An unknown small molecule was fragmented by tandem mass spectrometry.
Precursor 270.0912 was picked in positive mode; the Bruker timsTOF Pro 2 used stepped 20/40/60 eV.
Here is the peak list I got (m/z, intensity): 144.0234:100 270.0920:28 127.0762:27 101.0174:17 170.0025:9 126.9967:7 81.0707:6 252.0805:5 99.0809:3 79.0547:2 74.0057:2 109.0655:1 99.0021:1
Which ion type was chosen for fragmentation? [M+H]+
List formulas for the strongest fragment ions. 170.0025 C5H4N3O2S+, 144.0234 C4H6N3OS+, 127.0762 C7H11O2+, 126.9967 C4H3N2OS+, 101.0174 C3H5N2S+
Q: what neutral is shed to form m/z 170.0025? C6H12O
Formula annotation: C11H15N3O3S
Structure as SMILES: CC1CC(C(=O)Nc2ncc(C(N)=O)s2)CCO1
